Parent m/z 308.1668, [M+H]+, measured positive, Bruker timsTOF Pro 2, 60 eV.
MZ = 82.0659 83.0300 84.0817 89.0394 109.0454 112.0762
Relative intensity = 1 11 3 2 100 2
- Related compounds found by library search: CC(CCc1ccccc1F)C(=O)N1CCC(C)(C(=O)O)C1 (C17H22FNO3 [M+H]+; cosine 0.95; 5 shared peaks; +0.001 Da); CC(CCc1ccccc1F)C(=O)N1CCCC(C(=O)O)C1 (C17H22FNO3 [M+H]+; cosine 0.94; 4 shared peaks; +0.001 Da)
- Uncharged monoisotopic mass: 307.1584
- Empirical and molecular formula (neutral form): C17H22FNO3
- Notes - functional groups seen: carboxylic acid; amide; benzene ring; piperidine; aryl fluoride
- What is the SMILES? C1CN(C(=O)C(C)CCc2ccccc2F)CCC1C(=O)O
